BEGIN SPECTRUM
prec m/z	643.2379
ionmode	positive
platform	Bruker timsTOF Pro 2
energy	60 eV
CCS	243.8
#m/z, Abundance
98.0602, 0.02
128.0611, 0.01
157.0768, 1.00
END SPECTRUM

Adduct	[2M+H]+
Formula	C15H19N3O3S
Smiles	CC(C(=O)N(C)C)S(=O)(=O)Cc1ccc(-n2cccn2)cc1
